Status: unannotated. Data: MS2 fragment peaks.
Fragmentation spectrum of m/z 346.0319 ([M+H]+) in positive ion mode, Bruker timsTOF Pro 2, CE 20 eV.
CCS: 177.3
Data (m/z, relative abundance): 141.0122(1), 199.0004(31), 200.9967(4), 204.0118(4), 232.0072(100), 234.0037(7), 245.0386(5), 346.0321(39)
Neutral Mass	345.0242
Precursor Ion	C15H12N3O3S2+
Fragments	245.0386 C12H9N2O2S+; 232.0072 C11H6NO3S+; 204.0118 C10H6NO2S+
Formula	C15H11N3O3S2
Rdbe	12
Groups	amide; benzene ring; thiazole
Smiles	CN(C(=O)c1cnc(-c2ccc3c(c2)OCO3)s1)c1nccs1
Name	2-(1,3-dioxaindan-5-yl)-N-methyl-N-(1,3-thiazol-2-yl)-1,3-thiazole-5-carboxamide
